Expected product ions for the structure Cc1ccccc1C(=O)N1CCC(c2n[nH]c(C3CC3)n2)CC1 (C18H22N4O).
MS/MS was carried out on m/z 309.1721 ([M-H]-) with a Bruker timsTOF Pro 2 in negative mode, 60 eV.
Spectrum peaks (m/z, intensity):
```text
191.129|12% C10H15N4-
174.104|9% C10H12N3-
162.104|49% C9H12N3-
161.095|3% C11H13O-
160.087|25% C9H10N3-
155.050|3% C11H7O-
148.088|2% C8H10N3-
147.080|100% C10H11O-
134.071|25% C7H8N3-
132.057|8% C7H6N3-
130.065|3% C9H8N-
```
